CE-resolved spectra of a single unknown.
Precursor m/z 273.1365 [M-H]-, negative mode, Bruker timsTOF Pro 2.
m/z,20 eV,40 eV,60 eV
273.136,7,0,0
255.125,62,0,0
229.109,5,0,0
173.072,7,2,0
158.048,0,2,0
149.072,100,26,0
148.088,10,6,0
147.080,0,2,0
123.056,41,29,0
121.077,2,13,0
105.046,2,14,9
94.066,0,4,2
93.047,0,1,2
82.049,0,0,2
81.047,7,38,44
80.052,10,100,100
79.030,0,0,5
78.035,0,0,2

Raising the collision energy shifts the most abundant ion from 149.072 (C8H9N2O-) to 80.052 (C5H6N-).
Give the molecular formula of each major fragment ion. 255.125 C14H15N4O-; 149.072 C8H9N2O-; 123.056 C6H7N2O-; 121.077 C7H9N2-; 105.046 C6H5N2-; 81.047 C4H5N2-; 80.052 C5H6N-
Top-ranked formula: C14H18N4O2
Putative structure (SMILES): Cc1cnn(C2C(O)CC2NC(=O)c2[nH]ccc2C)c1
